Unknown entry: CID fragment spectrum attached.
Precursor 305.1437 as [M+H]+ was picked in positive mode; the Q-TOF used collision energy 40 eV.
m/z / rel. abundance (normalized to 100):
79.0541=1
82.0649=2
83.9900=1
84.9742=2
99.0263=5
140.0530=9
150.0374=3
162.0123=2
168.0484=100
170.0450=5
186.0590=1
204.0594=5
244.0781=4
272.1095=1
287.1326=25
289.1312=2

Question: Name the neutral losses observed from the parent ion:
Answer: H2O (water) to 287.1326
Question: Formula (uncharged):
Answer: C15H20N4OS
Question: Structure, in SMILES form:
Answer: C1C(C)C1c1cc(NC(=O)c2csc(CC(C)C)n2)[nH]n1
